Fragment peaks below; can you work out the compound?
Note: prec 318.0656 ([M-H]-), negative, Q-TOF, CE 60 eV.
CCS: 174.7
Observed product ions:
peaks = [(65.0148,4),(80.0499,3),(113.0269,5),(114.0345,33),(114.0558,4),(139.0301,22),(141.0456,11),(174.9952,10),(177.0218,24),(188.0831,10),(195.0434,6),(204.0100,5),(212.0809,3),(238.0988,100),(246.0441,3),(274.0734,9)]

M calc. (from [M-H]-): 318.0656 + 1.0073 = 319.0729 Da
Formula: C15H14ClN3O3, +1.6 ppm, RDBE 10 (one of 69 candidates at 10 ppm).
Fragment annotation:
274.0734 C14H13ClN3O-, loss of carbon dioxide (CO2)
238.0988 C14H12N3O-, loss of CHClO2
212.0809 C12H10N3O-, loss of C3H3ClO2
177.0218 C9H6ClN2-, loss of C6H7NO3
141.0456 C9H5N2-, loss of C6H8ClNO3
139.0301 C9H3N2-, loss of C6H10ClNO3
114.0558 C5H8NO2-, loss of C10H5ClN2O
80.0499 C5H6N-, loss of C10H7ClN2O3
65.0148 C3HN2-, loss of C12H12ClNO3
Fragment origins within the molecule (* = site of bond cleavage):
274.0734 *C1CCCN1C(=O)c1cc(-c2ccccc2Cl)[nH]n1
238.0988 *c1ccccc1-c1cc(C(=O)N2CCCC2*)n[nH]1
177.0218 *c1cc(-c2ccccc2Cl)[nH]n1
141.0456 *c1cc(-c2ccccc2*)[nH]n1
Name: 1-[5-(2-chlorophenyl)-1H-pyrazole-3-carbonyl]pyrrolidine-2-carboxylic acid; Formula: C15H14ClN3O3; SMILES: c1cccc(Cl)c1-c1cc(C(=O)N2CCCC2C(=O)O)n[nH]1
